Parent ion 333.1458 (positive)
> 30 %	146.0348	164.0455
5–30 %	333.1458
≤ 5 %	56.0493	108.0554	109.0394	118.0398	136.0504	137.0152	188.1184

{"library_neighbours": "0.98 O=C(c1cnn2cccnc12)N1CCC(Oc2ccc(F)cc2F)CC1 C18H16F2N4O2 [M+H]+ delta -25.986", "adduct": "[M+H]+", "candidate_formulas": "C18H16N6O (-0.1 ppm), C10H26ClN4O4P (+1.5 ppm), C16H25ClO5 (-1.6 ppm); 30 CHNOPSFCl formulas within 5 ppm", "formula": "C18H16N6O", "fragments": "146.0348 C7H4N3O+", "smiles": "n1cccn2ncc(C(=O)Nc3cccc(-n4nc(C)cc4C)c3)c12", "instrument": "Orbitrap ID-X", "collision_energy": "stepped or merged NCE 20/30/60"}
